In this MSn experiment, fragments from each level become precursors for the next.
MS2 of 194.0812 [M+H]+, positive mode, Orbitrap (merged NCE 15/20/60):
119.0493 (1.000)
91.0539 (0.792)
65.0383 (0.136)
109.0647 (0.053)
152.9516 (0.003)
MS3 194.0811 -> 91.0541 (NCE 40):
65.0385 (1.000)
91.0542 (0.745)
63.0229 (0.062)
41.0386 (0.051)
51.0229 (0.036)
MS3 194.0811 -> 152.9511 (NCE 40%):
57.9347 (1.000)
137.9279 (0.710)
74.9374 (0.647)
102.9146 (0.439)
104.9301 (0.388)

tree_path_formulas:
C10H12NO3+ -(C3H5NO3)-> C7H7+
Question: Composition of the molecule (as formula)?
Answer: C10H11NO3
Question: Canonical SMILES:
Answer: Cc1ccccc1C(=O)NCC(=O)O
Question: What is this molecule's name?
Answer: 2-Methylhippuric acid
